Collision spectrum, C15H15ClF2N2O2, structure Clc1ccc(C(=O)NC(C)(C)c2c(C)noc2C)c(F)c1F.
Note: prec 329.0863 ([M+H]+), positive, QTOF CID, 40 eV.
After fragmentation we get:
77.0391 5 C6H5+
79.0551 5
80.0505 6
81.0582 8
81.0704 3
91.0547 2
94.0659 3
95.0733 5 C6H9N+
96.0813 83 C6H10N+
98.0607 7 C5H8NO+
110.0973 3 C7H12N+
138.0918 37 C8H12NO+
146.9816 3 C6H2ClF2+
174.9761 100 C7H2ClF2O+
192.0030 2 C7H5ClF2NO+
230.0186 6 C10H7ClF2NO+
272.0297 4
